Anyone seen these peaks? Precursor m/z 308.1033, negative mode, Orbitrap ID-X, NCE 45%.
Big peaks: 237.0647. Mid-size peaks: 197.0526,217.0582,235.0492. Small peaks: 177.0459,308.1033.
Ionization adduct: [M-H]-. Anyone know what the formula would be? C17H15N3O3. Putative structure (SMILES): O=C(CCn1c(=O)oc2ccccc21)NN=Cc1ccccc1.
